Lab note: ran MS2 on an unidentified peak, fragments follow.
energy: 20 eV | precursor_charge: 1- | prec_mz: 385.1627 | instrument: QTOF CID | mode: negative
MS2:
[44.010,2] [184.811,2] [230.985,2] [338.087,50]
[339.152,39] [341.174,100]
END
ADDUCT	[M+HCOO]-
FORMULA	C17H20N6O2
GROUPS	amide; pyridine
SMILES	CCCc1noc2ncc(C(=O)N3CCn4c(CC)nnc4C3)cc12
